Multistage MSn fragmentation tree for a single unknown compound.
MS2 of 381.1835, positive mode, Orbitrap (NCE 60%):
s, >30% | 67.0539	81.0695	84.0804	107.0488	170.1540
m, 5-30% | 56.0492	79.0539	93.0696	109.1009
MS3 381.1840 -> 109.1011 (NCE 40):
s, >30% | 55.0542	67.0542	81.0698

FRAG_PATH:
C19H29N2O4S+ -(C11H16N2O4S)-> C8H13+
1. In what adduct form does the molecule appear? [M+H]+
2. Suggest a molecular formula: C19H28N2O4S
3. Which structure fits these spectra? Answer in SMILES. CS(=O)(=O)c1ccc(CNC(=O)N2CCC(C3CCOCC3)CC2)cc1
